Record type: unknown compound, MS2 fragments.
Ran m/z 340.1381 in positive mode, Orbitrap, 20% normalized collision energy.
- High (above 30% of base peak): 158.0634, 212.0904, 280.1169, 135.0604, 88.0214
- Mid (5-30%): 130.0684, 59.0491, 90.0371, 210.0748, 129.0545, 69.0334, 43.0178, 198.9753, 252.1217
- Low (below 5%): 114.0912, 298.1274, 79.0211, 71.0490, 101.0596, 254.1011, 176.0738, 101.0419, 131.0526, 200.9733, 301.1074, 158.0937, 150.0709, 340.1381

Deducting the [M+H]+ adduct from the precursor gives 340.1381 - 1.0073 = 339.1308 Da.
Entry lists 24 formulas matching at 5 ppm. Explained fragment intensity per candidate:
C17H22FNO3S +1.1 ppm, 98%
C14H23F2NO4S -2.2 ppm, 84%
C12H23ClFN5OS +3.6 ppm, 78%
C11H23FN5O2PS +4.2 ppm, 94%
C20H21NO2S +4.5 ppm, 52%
m/z 129.0545: C6H9O3+ (C17H22FNO3S); unassigned (C11H23FN5O2PS).
Result: C17H22FNO3S explains the most MS/MS signal at +1.1 ppm, RDBE 7.
Product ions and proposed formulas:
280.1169 C15H19FNOS+, loss of acetic acid (C2H4O2)
212.0904 C11H15FNS+, loss of C6H8O3
158.0634 C7H12NOS+, loss of C10H11FO2
135.0604 C9H8F+, loss of C8H15NO3S
88.0214 C3H6NS+, loss of C14H17FO3
Candidate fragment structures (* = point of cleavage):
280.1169 *C(C)(C)C(=O)N1CCSC(c2ccccc2F)CC1
212.0904 *N1CCSC(c2ccccc2F)CC1
135.0604 *CCC(*)c1ccccc1F
The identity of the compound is CC(C)(OC(C)=O)C(=O)N1CCSC(c2ccccc2F)CC1, formula C17H22FNO3S.
No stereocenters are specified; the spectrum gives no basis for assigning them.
